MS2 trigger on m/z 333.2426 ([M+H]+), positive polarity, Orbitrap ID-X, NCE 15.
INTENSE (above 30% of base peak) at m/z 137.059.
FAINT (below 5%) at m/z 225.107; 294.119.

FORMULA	C21H32O3
